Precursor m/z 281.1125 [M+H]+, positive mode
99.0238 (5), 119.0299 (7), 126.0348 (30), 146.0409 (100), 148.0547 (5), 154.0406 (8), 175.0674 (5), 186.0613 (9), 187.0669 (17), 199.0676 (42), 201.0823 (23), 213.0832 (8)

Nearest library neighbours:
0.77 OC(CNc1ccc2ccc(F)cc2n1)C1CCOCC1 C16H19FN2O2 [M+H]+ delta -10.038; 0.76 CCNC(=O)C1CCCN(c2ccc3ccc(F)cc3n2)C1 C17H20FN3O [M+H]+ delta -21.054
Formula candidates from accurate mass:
C8H17ClN6O3 (+0.6 ppm), C14H17FN2OS (+2.4 ppm), C9H12N8O3 (+7.1 ppm), C7H14F2N8S (+7.9 ppm); 29 CHNOPSFCl formulas within 10 ppm
Neutral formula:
C14H17FN2OS
Top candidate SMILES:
CSCC(C)(O)CNc1ccc2ccc(F)cc2n1
MS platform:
Bruker timsTOF Pro 2
Energy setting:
60 eV
CCS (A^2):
161.7
